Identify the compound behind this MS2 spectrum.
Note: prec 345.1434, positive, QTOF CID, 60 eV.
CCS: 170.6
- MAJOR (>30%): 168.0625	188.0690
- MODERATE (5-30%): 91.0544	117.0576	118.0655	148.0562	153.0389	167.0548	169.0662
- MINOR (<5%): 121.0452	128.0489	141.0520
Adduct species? [M+H]+. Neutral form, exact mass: 344.1348. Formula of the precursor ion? C16H20F3N2O3+. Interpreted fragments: 188.0690 C9H9F3N+; 168.0625 C9H8F2N+; 148.0562 C9H7FN+; 118.0655 C8H8N+; 117.0576 C8H7N+. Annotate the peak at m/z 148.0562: C9H7FN+. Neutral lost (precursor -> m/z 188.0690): C7H11NO3. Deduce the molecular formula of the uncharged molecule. C16H19F3N2O3. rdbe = 7. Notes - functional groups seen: carboxylic acid, amide, pyridine, piperidine, trifluoromethyl. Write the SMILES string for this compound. CC(C)(C(=O)N1CCCC(C(=O)O)C1)c1cccc(C(F)(F)F)n1.
